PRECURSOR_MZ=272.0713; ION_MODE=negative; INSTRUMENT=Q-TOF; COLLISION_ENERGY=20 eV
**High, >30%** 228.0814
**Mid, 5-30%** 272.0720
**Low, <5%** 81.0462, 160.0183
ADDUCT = [M-H]-
NEUTRAL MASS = 273.0783
PRECURSOR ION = C10H14N3O4S-
FRAGMENTS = 228.0814 C9H14N3O2S-, 81.0462 C4H5N2-
NEUTRAL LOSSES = CO2 (carbon dioxide) to 228.0814
FORMULA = C10H15N3O4S
RDBE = 5
GROUPS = carboxylic acid; sulfonamide; piperidine; pyrazole
SMILES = Cn1cc(S(=O)(=O)N2CCCC(C(=O)O)C2)cn1
NAME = 1-[(1-methyl-1H-pyrazol-4-yl)sulfonyl]piperidine-3-carboxylic acid
